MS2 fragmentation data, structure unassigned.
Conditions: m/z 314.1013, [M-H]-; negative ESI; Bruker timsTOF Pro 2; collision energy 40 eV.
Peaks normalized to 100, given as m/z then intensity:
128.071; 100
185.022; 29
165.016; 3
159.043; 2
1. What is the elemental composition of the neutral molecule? C15H16F3NO3
2. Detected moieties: carboxylic acid, amide, benzene ring, piperidine, trifluoromethyl
3. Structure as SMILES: O=C(O)C1CCCN(C(=O)Cc2ccc(C(F)(F)F)cc2)C1
